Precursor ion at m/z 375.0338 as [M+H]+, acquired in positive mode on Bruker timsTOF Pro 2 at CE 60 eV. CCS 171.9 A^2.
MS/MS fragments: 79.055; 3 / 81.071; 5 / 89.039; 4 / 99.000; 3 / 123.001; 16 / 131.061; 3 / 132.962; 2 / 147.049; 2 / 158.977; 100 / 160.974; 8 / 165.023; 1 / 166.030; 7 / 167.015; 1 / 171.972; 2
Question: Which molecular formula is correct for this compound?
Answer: C15H16Cl2N2O3S
Question: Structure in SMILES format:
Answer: O=S1(=O)CCCC(Cc2nc(Cc3c(Cl)cccc3Cl)no2)C1
